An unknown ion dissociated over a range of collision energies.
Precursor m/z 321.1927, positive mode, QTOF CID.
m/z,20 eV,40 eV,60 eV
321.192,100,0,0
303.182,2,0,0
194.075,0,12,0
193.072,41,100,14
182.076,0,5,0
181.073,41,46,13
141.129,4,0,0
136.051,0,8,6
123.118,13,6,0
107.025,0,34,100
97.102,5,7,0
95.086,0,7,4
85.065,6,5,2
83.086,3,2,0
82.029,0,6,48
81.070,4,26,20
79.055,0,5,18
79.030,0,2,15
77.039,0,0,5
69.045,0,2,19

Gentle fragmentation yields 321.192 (C16H25N4O3+) as the main ion, while stronger fragmentation makes 107.025 (C5H3N2O+) the main ion.
Question: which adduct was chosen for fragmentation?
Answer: [M+H]+
Question: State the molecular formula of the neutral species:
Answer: C16H24N4O3
Question: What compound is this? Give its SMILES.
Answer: Cn1c(NCC2CCOC2C(C)(C)C)c(C#N)c(=O)n(C)c1=O
